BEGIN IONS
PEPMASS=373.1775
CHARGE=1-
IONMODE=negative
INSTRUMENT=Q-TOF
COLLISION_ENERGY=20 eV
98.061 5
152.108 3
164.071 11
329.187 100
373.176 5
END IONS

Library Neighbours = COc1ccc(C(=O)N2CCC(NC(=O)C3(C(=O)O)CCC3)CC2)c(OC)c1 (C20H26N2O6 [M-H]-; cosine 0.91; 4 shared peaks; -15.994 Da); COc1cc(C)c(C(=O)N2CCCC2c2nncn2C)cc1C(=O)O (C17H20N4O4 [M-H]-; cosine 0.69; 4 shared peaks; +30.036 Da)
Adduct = [M-H]-
Neutral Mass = 374.1842
Candidate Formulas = C20H26N2O5 (+1.6 ppm), C15H26F4N2O4 (+5.1 ppm), C25H26O3 (-9.1 ppm); 75 CHNOPSFCl formulas within 10 ppm
Formula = C20H26N2O5
Fragments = 329.187 C19H25N2O3-, 164.071 C9H10NO2-, 98.061 C5H8NO-
Neutral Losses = CO2 (carbon dioxide) to 329.187
Smiles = CCOc1ccc(C(=O)N2CCC(NC(=O)C3(C(=O)O)CCC3)CC2)cc1
